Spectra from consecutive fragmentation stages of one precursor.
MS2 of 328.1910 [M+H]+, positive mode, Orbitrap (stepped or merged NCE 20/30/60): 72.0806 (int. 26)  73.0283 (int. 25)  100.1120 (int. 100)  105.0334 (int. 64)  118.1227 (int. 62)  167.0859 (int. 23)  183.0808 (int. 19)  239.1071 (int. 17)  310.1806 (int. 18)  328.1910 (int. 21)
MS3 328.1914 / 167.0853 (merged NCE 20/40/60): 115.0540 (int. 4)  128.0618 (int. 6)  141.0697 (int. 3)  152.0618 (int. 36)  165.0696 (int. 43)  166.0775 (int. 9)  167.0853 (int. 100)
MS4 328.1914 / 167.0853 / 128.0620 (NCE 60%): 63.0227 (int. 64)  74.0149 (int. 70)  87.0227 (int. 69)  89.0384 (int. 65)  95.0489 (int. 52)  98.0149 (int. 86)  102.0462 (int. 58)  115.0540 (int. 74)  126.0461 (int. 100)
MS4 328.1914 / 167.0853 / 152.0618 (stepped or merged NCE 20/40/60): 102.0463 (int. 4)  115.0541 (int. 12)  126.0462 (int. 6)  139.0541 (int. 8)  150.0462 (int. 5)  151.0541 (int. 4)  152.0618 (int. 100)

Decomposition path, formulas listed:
C20H26NO3+, minus C7H15NO3 gives C13H11+, minus C3H3 gives C10H8+
C20H26NO3+, minus C7H15NO3 gives C13H11+, minus CH3 gives C12H8+
{"formula": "C20H25NO3", "class": "Diphenylmethanes", "name": "Benactyzine", "smiles": "c1ccc(C(O)(C(=O)OCCN(CC)CC)c2ccccc2)cc1"}
